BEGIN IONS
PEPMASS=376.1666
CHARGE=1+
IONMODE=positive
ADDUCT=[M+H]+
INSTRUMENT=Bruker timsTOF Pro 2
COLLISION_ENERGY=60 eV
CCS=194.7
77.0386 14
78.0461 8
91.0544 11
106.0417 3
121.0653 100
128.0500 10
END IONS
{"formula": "C22H21N3O3", "smiles": "COc1ccc(CN2CCC(NC(=O)c3nccc4ccccc34)C2=O)cc1", "name": "N-{1-[(4-methoxyphenyl)methyl]-2-oxopyrrolidin-3-yl}isoquinoline-1-carboxamide"}
